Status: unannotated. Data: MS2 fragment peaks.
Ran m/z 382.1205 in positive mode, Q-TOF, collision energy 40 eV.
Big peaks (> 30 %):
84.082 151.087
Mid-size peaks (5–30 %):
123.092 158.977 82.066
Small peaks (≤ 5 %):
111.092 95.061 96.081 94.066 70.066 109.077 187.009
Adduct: [M+H]+
Formula: C17H21Cl2N5O
Smiles: CC(Cc1c(Cl)cccc1Cl)NC(=O)c1cn(CC2CCCN2)nn1
